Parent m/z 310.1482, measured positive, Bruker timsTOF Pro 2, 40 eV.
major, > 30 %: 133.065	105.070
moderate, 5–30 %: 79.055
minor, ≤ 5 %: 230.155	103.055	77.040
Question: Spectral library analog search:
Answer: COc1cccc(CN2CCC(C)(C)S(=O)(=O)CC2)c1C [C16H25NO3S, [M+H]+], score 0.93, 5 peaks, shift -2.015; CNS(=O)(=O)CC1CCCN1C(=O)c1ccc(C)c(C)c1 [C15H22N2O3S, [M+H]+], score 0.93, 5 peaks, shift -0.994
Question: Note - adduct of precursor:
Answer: [M+H]+
Question: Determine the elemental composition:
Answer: C16H23NO3S
Question: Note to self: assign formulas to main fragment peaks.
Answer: 133.065 C9H9O+, 105.070 C8H9+, 79.055 C6H7+
Question: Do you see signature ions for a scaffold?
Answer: 77.040 = phenyl
Question: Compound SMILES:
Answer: Cc1cccc(C(=O)N2CCCC(CS(C)(=O)=O)C2)c1C
Question: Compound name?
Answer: 1-(2,3-dimethylbenzoyl)-3-(methanesulfonylmethyl)piperidine
